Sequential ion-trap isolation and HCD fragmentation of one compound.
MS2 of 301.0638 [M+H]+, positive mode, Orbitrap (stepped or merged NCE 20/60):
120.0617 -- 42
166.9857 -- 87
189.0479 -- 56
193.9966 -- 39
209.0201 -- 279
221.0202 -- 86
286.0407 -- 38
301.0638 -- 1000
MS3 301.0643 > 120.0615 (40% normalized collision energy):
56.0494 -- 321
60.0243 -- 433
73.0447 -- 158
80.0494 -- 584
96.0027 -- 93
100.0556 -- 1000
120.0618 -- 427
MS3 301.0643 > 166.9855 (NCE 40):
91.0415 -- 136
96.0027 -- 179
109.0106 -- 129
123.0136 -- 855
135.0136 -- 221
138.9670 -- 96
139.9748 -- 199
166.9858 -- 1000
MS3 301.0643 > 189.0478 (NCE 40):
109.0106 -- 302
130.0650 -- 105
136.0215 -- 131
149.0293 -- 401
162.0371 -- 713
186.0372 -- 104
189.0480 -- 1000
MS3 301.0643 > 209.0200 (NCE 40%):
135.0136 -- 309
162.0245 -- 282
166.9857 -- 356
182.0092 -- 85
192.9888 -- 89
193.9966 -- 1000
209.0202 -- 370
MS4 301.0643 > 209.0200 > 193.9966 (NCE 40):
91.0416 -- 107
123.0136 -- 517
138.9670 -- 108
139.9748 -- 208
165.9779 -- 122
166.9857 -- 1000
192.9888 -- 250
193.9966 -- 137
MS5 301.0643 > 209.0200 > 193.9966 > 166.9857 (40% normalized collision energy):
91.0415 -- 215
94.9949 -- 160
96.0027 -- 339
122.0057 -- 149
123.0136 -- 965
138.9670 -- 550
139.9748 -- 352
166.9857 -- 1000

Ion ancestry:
C13H15F2N2S2+ -(C8H7NS2)-> C5H8F2N+
C13H15F2N2S2+ -(C6H10F2N)-> C7H5NS2+
C13H15F2N2S2+ -(C3H6F2S)-> C10H9N2S+
C13H15F2N2S2+ -(C4H6F2)-> C9H9N2S2+ -(CH3)-> C8H6N2S2+ -(CHN)-> C7H5NS2+
{"formula": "C13H14F2N2S2", "smiles": "CSc1cccc2sc(N3CCC(F)(F)CC3)nc12"}
